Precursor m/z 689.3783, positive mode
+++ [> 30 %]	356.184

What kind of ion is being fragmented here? [2M+Na]+. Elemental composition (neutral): C19H27NO4. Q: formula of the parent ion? C38H54N2NaO8+. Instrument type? Bruker timsTOF Pro 2. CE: 60 eV. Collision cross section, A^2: 277.4.
